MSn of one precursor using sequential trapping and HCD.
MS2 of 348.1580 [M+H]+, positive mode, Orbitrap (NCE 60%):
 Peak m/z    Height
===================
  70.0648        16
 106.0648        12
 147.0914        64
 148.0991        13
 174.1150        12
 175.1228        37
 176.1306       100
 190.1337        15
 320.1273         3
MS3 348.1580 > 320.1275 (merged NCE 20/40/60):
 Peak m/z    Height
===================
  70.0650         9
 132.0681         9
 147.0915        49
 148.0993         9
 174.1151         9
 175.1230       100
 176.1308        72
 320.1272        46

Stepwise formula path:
C17H23ClN5O+ -(C2H4)-> C15H19ClN5O+
What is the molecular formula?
C17H22ClN5O
Give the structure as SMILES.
CCOc1nc(NCc2cc(C)nc(N3CCCC3)c2)ncc1Cl
